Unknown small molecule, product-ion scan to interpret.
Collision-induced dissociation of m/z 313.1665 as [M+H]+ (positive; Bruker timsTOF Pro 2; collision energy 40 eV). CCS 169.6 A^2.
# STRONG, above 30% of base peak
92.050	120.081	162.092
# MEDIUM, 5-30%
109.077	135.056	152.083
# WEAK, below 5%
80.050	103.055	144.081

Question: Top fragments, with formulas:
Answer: 162.092 C10H12NO+, 135.056 C7H7N2O+, 120.081 C8H10N+, 109.077 C6H9N2+, 92.050 C6H6N+
Question: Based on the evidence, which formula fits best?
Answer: C17H20N4O2
Question: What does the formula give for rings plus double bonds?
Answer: 10
Question: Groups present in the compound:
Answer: amide; urea; benzene ring; pyridine
Question: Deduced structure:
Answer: CC(=O)Nc1cccc(C(C)NC(=O)NCc2cccnc2)c1
